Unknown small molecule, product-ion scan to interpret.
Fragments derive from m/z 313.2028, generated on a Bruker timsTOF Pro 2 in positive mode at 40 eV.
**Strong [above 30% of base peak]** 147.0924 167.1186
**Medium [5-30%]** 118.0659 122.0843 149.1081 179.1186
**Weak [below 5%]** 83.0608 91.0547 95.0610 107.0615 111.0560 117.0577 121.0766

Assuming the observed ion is [M+H]+, M is 313.2028 - 1.0073 = 312.1955 Da.
Tolerance 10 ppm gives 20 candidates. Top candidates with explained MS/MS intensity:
C18H24N4O +1.6 ppm, 100%
C15H25FN4O2 -2.0 ppm, 100%
C16H29N2O2P -3.7 ppm, 100%
Coverage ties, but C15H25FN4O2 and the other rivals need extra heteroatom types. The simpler C18H24N4O is right (+1.6 ppm; RDBE 9).
Peak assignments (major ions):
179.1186 C10H15N2O+, loss of C8H10N2
167.1186 C9H15N2O+, loss of C9H10N2
149.1081 C9H13N2+, loss of C9H12N2O
147.0924 C9H11N2+, loss of C9H14N2O
122.0843 C7H10N2+, loss of C11H15N2O
121.0766 C7H9N2+, loss of C11H16N2O
118.0659 C8H8N+, loss of C10H17N3O
111.0560 C5H7N2O+, loss of C13H18N2
95.0610 C5H7N2+, loss of C13H18N2O
Putative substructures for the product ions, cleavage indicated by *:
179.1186 *CC1CCCOC1c1nccn1C
167.1186 *C1CCCOC1c1nccn1C
149.1081 *CNc1cccc(C2CC2)n1
147.0924 *CNc1cccc(C2CC2)n1
In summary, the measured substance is Cn1ccnc1C1OCCCC1CNc1cccc(C2CC2)n1, of composition C18H24N4O.
